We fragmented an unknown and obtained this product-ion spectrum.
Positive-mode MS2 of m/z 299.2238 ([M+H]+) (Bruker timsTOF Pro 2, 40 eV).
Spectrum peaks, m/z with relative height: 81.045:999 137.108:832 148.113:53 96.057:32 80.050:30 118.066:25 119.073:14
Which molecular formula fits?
C18H26N4
Tentative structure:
CC(C)Cn1cc(CN2CC(C)CC2c2cccnc2)cn1
